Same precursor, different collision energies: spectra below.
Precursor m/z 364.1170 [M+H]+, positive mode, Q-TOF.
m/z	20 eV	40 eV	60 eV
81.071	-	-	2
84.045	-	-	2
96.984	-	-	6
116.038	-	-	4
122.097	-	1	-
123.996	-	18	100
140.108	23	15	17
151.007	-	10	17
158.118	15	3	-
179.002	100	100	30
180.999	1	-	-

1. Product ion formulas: 158.118 C8H16NO2+, 140.108 C8H14NO+, 123.996 C6H3ClN+
2. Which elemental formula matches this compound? C16H18ClN5O3
3. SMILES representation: O=C(O)CCC1CCCCN1C(=O)c1ccc(-n2cnnn2)cc1Cl
